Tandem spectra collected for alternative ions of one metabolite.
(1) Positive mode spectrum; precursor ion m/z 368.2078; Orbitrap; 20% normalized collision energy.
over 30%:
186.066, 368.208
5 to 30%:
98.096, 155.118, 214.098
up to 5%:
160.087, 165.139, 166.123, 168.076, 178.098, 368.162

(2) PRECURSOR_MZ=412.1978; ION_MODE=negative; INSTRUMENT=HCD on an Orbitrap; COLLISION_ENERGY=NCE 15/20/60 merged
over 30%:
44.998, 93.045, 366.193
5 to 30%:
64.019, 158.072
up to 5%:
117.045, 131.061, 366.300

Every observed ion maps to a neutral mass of 367.2005 from 368.2078 as [M+H]+; 367.1996 from 412.1978 as [M+HCOO]-.
{"formula": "C20H25N5O2", "fragments": "from the [M+H]+ precursor, 214.098 C12H12N3O+, 186.066 C10H8N3O+, 160.087 C9H10N3+, 155.118 C8H15N2O+, 98.096 C6H12N+", "smiles": "c1nn(-c2ccncc2)c(C)c1C(=O)NC1CCN(C(=O)C2CC2)CC1C"}
